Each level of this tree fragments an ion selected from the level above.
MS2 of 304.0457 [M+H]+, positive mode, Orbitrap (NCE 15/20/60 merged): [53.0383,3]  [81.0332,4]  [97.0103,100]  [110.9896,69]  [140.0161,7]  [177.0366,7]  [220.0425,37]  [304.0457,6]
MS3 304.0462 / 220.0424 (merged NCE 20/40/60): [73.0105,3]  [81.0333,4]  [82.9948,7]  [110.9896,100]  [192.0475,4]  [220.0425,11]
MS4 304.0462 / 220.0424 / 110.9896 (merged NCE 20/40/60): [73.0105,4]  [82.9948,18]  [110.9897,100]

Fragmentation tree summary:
C15H14NO2S2+, minus C4H4S gives C11H10NO2S+, minus C6H7NO gives C5H3OS+
- Molecular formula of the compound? C15H13NO2S2
- What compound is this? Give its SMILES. O=C(c1ccsc1)N(Cc1ccoc1)Cc1cccs1
